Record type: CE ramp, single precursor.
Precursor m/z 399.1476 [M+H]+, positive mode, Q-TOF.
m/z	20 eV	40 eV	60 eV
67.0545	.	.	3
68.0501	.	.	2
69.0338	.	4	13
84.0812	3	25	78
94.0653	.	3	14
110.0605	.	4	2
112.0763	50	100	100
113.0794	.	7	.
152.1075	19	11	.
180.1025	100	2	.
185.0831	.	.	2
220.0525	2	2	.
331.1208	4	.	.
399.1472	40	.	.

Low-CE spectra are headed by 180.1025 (C10H14NO2+); high-CE spectra are headed by 112.0763 (C6H10NO+).
FORMULA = C22H23ClN2O3
SMILES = O=C(Nc1ccccc1Oc1ccccc1Cl)C1CCN(C(=O)C2CC2)CC1
